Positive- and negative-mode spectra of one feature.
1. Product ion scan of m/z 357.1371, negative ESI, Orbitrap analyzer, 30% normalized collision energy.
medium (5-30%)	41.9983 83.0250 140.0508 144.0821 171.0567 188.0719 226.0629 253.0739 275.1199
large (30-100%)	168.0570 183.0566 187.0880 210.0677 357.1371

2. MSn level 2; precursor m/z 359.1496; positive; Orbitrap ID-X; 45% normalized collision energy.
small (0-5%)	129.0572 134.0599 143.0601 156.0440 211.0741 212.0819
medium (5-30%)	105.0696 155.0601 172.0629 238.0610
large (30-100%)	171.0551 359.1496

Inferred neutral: 358.1444 from 357.1371 as [M-H]-, 358.1423 from 359.1496 as [M+H]+
FORMULA	C21H18N4O2
FRAGMENTS	from the [M-H]- precursor, 253.0739 C13H9N4O2-, 210.0677 C12H8N3O-, 168.0570 C10H6N3-, 144.0821 C10H10N-, 41.9983 CNO-
SMILES	O=C(Cc1nnc(-c2ccc3ncccc3c2)o1)NCCc1ccccc1
